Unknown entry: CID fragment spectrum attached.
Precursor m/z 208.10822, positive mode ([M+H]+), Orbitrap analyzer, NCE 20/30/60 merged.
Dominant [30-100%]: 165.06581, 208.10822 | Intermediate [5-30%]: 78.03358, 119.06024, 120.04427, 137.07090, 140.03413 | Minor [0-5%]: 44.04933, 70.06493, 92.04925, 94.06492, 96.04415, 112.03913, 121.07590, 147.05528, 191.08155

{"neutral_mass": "207.1008", "precursor_ion": "C10H14N3O2+", "fragments": "191.08155 C10H11N2O2+, 165.06581 C8H9N2O2+, 147.05528 C8H7N2O+, 137.07090 C7H9N2O+, 119.06024 C7H7N2+, 96.04415 C5H6NO+, 78.03358 C5H4N+, 70.06493 C4H8N+", "neutral_losses": "H3N (ammonia) to 191.08155", "formula": "C10H13N3O2", "rdbe": "6", "groups": "carboxylic acid; secondary amine; aniline nitrogen; pyridine; piperazine", "smiles": "O=C(O)c1ccc(N2CCNCC2)nc1"}
